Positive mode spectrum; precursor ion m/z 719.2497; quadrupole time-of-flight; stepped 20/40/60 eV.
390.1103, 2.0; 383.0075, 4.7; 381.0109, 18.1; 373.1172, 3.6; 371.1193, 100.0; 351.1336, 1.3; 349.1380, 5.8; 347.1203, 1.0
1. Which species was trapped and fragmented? [2M+Na]+
2. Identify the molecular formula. C21H20N2OS
